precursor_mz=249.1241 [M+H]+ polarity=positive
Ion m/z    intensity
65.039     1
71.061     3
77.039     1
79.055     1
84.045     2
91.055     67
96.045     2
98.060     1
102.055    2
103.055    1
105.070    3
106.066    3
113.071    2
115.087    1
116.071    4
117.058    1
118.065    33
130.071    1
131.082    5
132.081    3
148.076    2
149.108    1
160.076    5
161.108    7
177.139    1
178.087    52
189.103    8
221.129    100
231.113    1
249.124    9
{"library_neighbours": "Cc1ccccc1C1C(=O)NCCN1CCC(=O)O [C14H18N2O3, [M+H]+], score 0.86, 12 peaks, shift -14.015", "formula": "C13H16N2O3", "smiles": "O=C(O)CCN1CCNC(=O)C1c1ccccc1", "instrument": "Bruker timsTOF Pro 2", "collision_energy": "stepped 20/40/60 eV", "ccs": "155.4"}
